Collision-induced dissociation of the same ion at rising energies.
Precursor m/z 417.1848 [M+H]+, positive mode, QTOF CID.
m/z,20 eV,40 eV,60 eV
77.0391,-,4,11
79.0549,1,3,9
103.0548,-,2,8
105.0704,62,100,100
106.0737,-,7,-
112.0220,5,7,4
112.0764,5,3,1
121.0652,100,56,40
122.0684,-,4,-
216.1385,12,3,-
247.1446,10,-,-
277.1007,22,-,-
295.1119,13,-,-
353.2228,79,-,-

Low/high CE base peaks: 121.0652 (C8H9O+) / 105.0704 (C8H9+).
Write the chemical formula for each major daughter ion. 277.1007 C14H17N2O2S+, 247.1446 C14H19N2O2+, 216.1385 C14H18NO+, 121.0652 C8H9O+, 105.0704 C8H9+, 77.0391 C6H5+
Based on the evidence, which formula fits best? C22H28N2O4S
Identify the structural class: Piperidines
Record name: N-(4-methoxybenzyl)-1-[(2-methylbenzyl)sulfonyl]piperidine-4-carboxamide
Tentative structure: COc1ccc(CNC(=O)C2CCN(S(=O)(=O)Cc3ccccc3C)CC2)cc1
